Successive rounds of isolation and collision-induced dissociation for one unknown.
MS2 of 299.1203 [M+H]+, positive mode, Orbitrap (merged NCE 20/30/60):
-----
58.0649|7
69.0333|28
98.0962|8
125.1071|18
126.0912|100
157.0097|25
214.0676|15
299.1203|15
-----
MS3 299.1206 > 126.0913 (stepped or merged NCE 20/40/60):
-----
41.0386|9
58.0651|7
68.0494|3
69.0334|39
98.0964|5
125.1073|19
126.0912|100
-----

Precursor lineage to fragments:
C14H17F2N2O3+ -(C7H5F2NO2)-> C7H12NO+
Suggest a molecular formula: C14H16F2N2O3. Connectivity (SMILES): CC(CN1CCCC1=O)NC(=O)c1c(F)ccc(O)c1F.
